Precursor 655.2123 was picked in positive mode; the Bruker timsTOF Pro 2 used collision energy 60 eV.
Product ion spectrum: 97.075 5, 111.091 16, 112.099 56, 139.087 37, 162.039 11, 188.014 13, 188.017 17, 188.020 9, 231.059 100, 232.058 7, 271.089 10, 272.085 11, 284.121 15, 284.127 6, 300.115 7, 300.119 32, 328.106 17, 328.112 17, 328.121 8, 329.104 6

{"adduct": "[2M+H]+", "formula": "C17H17N3O2S", "name": "1-cyclopropyl-4-(4-phenyl-1,3-thiazole-2-carbonyl)piperazin-2-one", "smiles": "O=C(c1nc(-c2ccccc2)cs1)N1CCN(C2CC2)C(=O)C1"}
